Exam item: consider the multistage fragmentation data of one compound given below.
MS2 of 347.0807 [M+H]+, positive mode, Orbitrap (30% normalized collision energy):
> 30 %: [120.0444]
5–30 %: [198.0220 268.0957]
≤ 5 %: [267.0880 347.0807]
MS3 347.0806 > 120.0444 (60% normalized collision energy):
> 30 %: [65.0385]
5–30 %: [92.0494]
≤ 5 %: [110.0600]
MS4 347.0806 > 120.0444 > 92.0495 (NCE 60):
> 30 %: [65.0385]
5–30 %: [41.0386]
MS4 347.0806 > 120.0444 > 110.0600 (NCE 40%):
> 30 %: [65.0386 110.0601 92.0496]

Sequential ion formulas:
C15H15N4O4S+ -(C8H9N3O3S)-> C7H6NO+ -(CO)-> C6H6N+
Q: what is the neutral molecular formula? C15H14N4O4S. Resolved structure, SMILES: Cc1noc2ncc(NC(=O)c3cccc(NS(C)(=O)=O)c3)cc12.
